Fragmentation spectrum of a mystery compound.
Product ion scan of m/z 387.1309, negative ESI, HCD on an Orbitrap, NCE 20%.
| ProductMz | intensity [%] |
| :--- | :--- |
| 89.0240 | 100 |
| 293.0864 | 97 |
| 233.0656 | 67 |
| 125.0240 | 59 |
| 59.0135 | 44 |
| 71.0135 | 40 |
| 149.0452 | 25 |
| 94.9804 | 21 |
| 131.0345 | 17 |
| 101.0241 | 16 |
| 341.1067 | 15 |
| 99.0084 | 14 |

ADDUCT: [M-H]-
NEUTRAL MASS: 388.1369
PRECURSOR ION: C17H23O10-
FRAGMENTS: 293.0864 C11H17O9-; 233.0656 C9H13O7-; 89.0240 C3H5O3-
DIAGNOSTIC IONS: 59.0135 = acetate or sugar cross-ring ion
FORMULA: C17H24O10
RDBE: 6
CLASS: Organooxygen compounds / Carbohydrates and carbohydrate conjugates
GROUPS: alcohol, glycoside, benzene ring
SMILES: OCC1(O)COC(OCC2OC(Oc3ccccc3)C(O)C(O)C2O)C1O
